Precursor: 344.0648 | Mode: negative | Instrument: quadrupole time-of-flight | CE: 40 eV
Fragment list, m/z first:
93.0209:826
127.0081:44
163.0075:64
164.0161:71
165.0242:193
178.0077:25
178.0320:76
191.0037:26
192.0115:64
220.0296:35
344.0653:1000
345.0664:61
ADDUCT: [M-H]-
NEUTRAL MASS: 345.0718
PRECURSOR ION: C15H14N5OS2-
FRAGMENTS: 220.0296 C8H6N5OS-; 192.0115 C7H4N4OS-; 178.0320 C9H8NOS-; 165.0242 C6H5N4S-; 164.0161 C8H6NOS-; 163.0075 C6H3N4S-
FORMULA: C15H15N5OS2
RDBE: 11
GROUPS: amide, pyrrolidine, thiophene, thiazole
NAME: 3-{4-methyl-5-[2-(thiophen-3-yl)pyrrolidine-1-carbonyl]-1,3-thiazol-2-yl}-4H-1,2,4-triazole
SMILES: Cc1nc(-c2nnc[nH]2)sc1C(=O)N1CCCC1c1ccsc1
